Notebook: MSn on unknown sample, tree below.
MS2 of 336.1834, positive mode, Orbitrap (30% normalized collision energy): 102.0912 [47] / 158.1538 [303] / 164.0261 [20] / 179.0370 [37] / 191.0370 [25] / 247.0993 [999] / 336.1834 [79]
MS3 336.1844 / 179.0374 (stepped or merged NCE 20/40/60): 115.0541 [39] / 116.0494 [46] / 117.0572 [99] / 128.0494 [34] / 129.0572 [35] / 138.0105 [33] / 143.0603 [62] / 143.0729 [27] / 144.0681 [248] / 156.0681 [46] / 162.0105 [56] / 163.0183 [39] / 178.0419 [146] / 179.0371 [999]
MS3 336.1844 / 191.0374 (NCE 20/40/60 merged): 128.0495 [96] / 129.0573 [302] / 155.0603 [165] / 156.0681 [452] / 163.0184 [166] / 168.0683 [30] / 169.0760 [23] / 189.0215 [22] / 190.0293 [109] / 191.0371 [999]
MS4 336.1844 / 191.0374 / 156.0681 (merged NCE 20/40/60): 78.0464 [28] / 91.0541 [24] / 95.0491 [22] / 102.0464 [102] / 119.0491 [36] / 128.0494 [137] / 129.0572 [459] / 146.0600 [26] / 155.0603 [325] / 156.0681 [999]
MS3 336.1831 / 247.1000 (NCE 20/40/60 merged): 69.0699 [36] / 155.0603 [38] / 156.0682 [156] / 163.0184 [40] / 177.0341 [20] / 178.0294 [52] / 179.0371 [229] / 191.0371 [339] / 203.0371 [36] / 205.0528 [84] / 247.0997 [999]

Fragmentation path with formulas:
C18H27ClN3O+, minus C9H19NO gives C9H8ClN2+
C18H27ClN3O+, minus C8H19NO gives C10H8ClN2+, minus Cl gives C10H8N2+
C18H27ClN3O+, minus C4H11NO gives C14H16ClN2+
ADDUCT	[M+H]+
FORMULA	C18H26ClN3O
SMILES	CCN(CCO)CCCC(C)Nc1ccnc2cc(Cl)ccc12
NAME	Hydroxychloroquine
